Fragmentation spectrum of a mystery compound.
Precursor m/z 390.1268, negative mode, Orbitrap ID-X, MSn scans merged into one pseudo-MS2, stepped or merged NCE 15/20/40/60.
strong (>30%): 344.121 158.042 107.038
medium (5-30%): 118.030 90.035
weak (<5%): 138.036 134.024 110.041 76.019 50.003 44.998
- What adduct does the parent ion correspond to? [M+HCOO]-
- Neutral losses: CH2O2 (formic acid from the adduct) to 344.121
- Elemental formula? C18H17F2N3O2
- Predicted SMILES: n1(CC)cc(NC(=O)Nc2ccc(OC(F)F)cc2)c2ccccc21
